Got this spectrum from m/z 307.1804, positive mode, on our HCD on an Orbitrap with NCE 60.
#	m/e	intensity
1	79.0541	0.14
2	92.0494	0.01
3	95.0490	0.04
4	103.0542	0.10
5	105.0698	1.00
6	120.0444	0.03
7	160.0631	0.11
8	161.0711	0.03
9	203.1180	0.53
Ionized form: [M+H]+. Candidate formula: C20H22N2O. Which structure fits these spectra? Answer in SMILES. CCCCc1nc2ccccc2c(=O)n1CCc1ccccc1. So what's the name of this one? 2-butyl-3-(2-phenylethyl)-4(3H)-quinazolinone.
